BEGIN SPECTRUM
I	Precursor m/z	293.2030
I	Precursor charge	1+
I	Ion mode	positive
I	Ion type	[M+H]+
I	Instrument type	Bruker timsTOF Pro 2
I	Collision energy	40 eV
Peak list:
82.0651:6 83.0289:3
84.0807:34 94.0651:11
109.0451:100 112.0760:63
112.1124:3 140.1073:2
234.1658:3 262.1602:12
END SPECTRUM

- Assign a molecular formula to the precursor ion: C17H26FN2O+
- Annotate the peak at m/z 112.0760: C6H10NO+
- Neutral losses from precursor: CH5N (methylamine) to 262.1602
- Formula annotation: C17H25FN2O
- functional_groups: amide; tertiary amine; benzene ring; piperidine; aryl fluoride
- Translate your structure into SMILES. CNC(=O)C1CCN(C(C)CCc2cccc(F)c2)CC1
